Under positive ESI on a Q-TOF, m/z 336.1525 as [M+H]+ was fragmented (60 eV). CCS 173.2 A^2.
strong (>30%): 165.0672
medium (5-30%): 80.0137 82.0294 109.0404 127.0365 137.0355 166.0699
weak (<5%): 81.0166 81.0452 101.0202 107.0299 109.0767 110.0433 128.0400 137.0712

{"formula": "C17H19F2N3O2", "fragments": "165.0672 C8H9N2O2+; 137.0355 C6H5N2O2+; 127.0365 C7H5F2+", "smiles": "CCN(Cc1c(F)cccc1F)C(=O)c1nn2c(c1C)OCCC2"}
